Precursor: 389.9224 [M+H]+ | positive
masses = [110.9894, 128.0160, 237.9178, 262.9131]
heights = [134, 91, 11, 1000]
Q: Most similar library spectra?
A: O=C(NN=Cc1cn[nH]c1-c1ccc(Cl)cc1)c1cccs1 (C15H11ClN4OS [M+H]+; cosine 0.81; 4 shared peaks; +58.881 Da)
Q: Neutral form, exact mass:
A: 388.9154
Q: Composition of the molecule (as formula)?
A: C11H8IN3OS2
Q: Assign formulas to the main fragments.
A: 262.9131 C6H4IN2S+; 128.0160 C5H6NOS+; 110.9894 C5H3OS+
Q: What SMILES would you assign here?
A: O=C(NC(=S)Nc1ccc(I)cn1)c1cccs1
Q: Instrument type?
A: Orbitrap ID-X
Q: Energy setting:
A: NCE 30
